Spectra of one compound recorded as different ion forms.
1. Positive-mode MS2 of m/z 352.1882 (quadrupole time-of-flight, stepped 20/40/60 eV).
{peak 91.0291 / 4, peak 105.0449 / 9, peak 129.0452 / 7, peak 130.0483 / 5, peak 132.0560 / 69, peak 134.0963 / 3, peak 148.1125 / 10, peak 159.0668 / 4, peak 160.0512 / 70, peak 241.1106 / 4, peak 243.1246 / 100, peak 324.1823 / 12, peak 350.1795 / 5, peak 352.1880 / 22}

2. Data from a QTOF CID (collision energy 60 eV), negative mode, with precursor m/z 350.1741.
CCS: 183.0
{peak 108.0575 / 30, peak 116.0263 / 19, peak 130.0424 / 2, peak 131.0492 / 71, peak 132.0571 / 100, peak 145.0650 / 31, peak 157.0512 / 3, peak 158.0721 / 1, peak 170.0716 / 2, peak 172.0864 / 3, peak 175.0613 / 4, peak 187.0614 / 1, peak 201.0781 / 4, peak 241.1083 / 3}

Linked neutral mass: 351.1809 from 352.1882 as [M+H]+, 351.1814 from 350.1741 as [M-H]-
Question: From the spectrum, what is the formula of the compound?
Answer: C18H21N7O
Question: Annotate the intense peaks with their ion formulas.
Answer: from the [M+H]+ precursor, 243.1246 C13H15N4O+; 160.0512 C8H6N3O+; 132.0560 C7H6N3+; 129.0452 C8H5N2+; 105.0449 C6H5N2+
Question: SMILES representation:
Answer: Cc1nc2c(C(=O)N3CCCC3Cn3cc(C4CC4)nn3)ccnc2[nH]1
